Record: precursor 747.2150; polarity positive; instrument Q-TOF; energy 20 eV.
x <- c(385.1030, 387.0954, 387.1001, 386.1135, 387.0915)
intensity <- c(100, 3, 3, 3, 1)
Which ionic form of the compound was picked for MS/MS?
[2M+Na]+
Elemental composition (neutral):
C15H23FN2O3S2
